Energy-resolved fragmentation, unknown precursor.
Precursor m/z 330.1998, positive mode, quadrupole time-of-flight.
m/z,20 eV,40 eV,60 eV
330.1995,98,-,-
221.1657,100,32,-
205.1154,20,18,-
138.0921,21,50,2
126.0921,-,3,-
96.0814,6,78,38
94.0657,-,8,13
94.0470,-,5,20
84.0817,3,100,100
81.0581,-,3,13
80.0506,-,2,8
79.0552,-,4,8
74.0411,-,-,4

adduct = [M+H]+
fragments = 205.1154 C9H15F2N2O+, 96.0814 C6H10N+, 94.0470 C3H6F2N+, 84.0817 C5H10N+, 81.0581 C5H7N+
formula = C16H25F2N3O2
smiles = CC(C)(C)c1cnc(CN2CCCCC2C(=O)NCC(F)F)o1
